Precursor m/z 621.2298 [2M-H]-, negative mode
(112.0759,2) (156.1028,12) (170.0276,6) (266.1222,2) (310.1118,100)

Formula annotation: C15H21NO4S
Assign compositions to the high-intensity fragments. 310.1118 C15H20NO4S-, 170.0276 C7H8NO2S-, 156.1028 C8H14NO2-
Contained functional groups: carboxylic acid, amide, thiophene
Which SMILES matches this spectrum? CC1CCC(CCC(=O)NC(CC(=O)O)c2cccs2)O1
Which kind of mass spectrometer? Bruker timsTOF Pro 2
Which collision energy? 40 eV
Collision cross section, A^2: 243.4
